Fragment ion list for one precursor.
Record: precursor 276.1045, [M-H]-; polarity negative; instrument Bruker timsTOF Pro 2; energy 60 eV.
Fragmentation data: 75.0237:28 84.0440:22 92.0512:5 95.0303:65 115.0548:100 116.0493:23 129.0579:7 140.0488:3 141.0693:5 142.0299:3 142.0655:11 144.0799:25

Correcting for [M-H]-, the parent compound comes out at 276.1045 + 1.0073 = 277.1118 Da.
Searched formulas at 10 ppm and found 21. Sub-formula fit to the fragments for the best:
C8H16FN7OS -1.2 ppm, 100%
C15H16FNO3 +1.3 ppm, 100%
C9H17FN5O2P +5.0 ppm, 99%
C8H13F2N7O2 +6.8 ppm, 100%
C13H13F2N5 -7.7 ppm, 100%
Both C15H16FNO3 and C13H13F2N5 annotate the same product ions, yet the formula is C15H16FNO3 (+1.3 ppm, RDBE 8).
Observed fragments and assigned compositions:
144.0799 C10H10N-, loss of C5H5FO3
142.0655 C10H8N-, loss of C5H7FO3
116.0493 C8H6N-, loss of C7H9FO3
115.0548 C9H7-, loss of C6H8FNO3
95.0303 C6H4F-, loss of C9H11NO3
84.0440 C4H6NO-, loss of C11H9FO2
75.0237 C6H3-, loss of C9H12FNO3
Structural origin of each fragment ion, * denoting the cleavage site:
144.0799 *NCC1(c2ccccc2*)CC1
142.0655 *NCC1(c2ccccc2*)CC1
115.0548 *c1ccccc1C1(*)CC1
95.0303 *c1ccccc1F
Structure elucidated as O=C(O)C1(C(=O)NCC2(c3ccccc3F)CC2)CC1; its formula is C15H16FNO3.
